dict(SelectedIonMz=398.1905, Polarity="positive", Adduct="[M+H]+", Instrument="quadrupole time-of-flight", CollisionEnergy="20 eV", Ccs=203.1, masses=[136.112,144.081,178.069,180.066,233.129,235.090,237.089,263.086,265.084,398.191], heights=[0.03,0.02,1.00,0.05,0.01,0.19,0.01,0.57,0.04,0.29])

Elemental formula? C22H27N3O2S
Give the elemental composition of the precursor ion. C22H28N3O2S+
Enter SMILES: Cc1cc(C)c(NC(=O)CNC(=O)CN2CCCSc3ccccc32)c(C)c1
Library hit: 2-(2,3,4,5-tetrahydro-1,5-benzothiazepin-5-yl)-N-{[(2,4,6-trimethylphenyl)carbamoyl]methyl}acetamide
